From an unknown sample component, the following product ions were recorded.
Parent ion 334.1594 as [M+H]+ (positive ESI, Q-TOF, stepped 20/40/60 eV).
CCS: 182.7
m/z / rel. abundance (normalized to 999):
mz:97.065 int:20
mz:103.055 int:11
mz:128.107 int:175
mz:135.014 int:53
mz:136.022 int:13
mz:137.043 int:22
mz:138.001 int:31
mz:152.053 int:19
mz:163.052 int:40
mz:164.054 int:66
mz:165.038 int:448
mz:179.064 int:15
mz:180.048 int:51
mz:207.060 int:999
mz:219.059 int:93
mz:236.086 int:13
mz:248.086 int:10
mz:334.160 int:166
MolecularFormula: C17H23N3O2S
SMILES: CC(NCc1nnc(-c2cc3c(s2)CCCC3)o1)C1CCOC1
